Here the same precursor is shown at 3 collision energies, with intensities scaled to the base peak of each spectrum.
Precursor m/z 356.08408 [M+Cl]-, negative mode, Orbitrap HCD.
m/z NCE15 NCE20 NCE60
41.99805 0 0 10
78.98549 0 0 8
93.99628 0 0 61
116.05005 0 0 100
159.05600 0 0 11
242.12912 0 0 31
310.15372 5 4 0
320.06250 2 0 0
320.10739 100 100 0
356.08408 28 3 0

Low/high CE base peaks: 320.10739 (C15H18N3O3S-) / 116.05005 (C8H6N-).
Fragment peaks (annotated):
320.10739 C15H18N3O3S-; 242.12912 C14H16N3O-; 159.05600 C9H7N2O-; 116.05005 C8H6N-; 93.99628 CH4NO2S-
Neutral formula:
C15H19N3O3S
What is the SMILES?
CS(=O)(=O)N1CCCC(NC(=O)c2cc3ccccc3[nH]2)C1
Library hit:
N-(1-methanesulfonylpiperidin-3-yl)-1H-indole-2-carboxamide
